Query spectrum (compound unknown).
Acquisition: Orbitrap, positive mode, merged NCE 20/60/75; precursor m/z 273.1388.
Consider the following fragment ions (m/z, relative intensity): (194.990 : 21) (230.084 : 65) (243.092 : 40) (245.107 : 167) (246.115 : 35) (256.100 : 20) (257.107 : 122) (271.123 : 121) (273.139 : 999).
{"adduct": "[M+H]+", "formula": "C19H16N2", "smiles": "c1ccc2c3ccn4cc5c(cc4c-3nc2c1)CCCC5", "name": "Sempervirene"}
